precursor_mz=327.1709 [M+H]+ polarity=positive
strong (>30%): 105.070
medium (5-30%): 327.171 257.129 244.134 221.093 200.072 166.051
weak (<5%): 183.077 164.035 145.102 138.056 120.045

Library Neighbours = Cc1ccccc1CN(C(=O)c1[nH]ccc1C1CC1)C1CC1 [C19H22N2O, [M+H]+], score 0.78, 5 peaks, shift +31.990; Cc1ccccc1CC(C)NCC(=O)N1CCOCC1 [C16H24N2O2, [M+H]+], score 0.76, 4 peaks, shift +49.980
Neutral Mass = 326.1630
Candidate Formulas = C19H22N2O3 (+1.8 ppm), C17H27O4P (-3.3 ppm), C12H19FN8O2 (+6.5 ppm); 38 CHNOPSFCl formulas within 10 ppm
Formula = C19H22N2O3
Precursor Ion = C19H23N2O3+
Fragments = 257.129 C15H17N2O2+, 221.093 C11H13N2O3+, 200.072 C12H10NO2+, 166.051 C8H8NO3+, 105.070 C8H9+
Smiles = Cc1cccc(CN(C(=O)c2ncoc2C2CCCO2)C2CC2)c1
Instrument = Bruker timsTOF Pro 2
Collision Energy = 20 eV
Ccs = 175.8
